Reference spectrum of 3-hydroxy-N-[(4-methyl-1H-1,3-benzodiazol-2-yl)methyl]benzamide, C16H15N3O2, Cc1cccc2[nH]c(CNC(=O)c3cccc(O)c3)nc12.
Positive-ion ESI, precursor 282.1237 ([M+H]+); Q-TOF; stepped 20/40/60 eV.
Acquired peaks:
282.125  100
157.077  89
95.013  34
128.051  16
130.066  16
77.039  11
117.058  7
138.056  6
103.055  6
142.053  6
104.050  5
156.070  4
140.050  4
155.061  3
CCS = 168.1
